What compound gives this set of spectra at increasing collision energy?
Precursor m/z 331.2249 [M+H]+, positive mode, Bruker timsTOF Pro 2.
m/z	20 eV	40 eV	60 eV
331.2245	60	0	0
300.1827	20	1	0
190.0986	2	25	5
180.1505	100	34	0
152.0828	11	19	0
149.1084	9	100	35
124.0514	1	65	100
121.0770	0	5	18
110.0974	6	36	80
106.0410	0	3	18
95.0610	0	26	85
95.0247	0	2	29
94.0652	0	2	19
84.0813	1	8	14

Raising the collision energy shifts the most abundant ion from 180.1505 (C10H18N3+) to 124.0514 (C5H6N3O+).
Major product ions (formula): 300.1827 C16H22N5O+, 190.0986 C10H12N3O+, 180.1505 C10H18N3+, 152.0828 C7H10N3O+, 149.1084 C9H13N2+, 124.0514 C5H6N3O+, 121.0770 C7H9N2+, 110.0974 C7H12N+. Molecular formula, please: C17H26N6O. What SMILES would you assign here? CCOc1cncc(NCC2CCCN(C)C2c2ccnn2C)n1.
